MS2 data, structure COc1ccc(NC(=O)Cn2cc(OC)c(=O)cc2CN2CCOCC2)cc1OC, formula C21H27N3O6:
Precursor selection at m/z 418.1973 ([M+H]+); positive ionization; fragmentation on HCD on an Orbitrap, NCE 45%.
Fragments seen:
418.1976 / 6, 319.1286 / 87, 265.1186 / 3
225.1236 / 5, 163.0621 / 14, 153.0783 / 3
138.0548 / 4, 126.0543 / 10, 100.0751 / 100
70.0647 / 5
